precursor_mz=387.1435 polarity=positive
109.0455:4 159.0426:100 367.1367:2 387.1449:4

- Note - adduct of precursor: [M+H]+
- Elemental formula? C20H17F3N4O
- Peak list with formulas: 159.0426 C8H6F3+
- Exam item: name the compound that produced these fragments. 2-propyl-6-{[3-(trifluoromethyl)phenyl]methyl}-5H,6H-[1,2,4]triazolo[1,5-c]quinazolin-5-one
- Give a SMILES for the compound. CCCc1nc2c3ccccc3n(Cc3cccc(C(F)(F)F)c3)c(=O)n2n1
- Which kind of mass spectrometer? Bruker timsTOF Pro 2
- Collision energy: 40 eV
- CCS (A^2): 188.2
